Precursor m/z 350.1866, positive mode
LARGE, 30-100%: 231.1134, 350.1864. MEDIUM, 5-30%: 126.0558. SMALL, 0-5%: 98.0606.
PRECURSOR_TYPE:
[M+H]+
If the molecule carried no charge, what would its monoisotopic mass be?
349.1790
Provide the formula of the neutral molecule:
C21H23N3O2
Main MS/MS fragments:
231.1134 C13H15N2O2+; 126.0558 C6H8NO2+; 98.0606 C5H8NO+
What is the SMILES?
O=C(CN1CCCC1=O)Nc1ccccc1CN1CCc2ccccc21
MS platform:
Bruker timsTOF Pro 2
CE:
20 eV
Collision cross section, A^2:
179.5
